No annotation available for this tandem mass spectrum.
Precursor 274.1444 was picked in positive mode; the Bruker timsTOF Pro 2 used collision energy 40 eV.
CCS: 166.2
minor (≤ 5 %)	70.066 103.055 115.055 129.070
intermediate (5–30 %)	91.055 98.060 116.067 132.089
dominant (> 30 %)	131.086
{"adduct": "[M+H]+", "neutral_mass": "273.1365", "fragments": "131.086 C10H11+, 129.070 C10H9+, 115.055 C9H7+, 98.060 C5H8NO+, 91.055 C7H7+", "formula": "C16H19NO3", "rdbe": "8", "groups": "carboxylic acid, amide, benzene ring, pyrrolidine", "smiles": "O=C(O)C1CCN(C(=O)Cc2ccc3c(c2)CCC3)C1"}
